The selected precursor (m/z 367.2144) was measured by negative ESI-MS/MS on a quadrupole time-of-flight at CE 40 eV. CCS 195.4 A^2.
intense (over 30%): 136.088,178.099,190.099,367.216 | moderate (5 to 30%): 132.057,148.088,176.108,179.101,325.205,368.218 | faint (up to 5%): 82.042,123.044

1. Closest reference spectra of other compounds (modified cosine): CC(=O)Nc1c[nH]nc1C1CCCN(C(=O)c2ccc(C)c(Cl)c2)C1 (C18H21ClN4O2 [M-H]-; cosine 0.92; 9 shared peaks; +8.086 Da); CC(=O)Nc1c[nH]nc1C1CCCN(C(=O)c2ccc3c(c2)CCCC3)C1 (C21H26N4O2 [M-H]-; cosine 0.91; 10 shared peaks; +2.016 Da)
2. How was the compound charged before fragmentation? [M-H]-
3. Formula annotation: C21H28N4O2
4. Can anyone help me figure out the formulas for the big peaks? 190.099 C10H12N3O-, 178.099 C9H12N3O-, 136.088 C7H10N3-
5. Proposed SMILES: n1[nH]cc(NC(C)=O)c1C1CCCN(C(=O)c2ccc(C(C)(C)C)cc2)C1
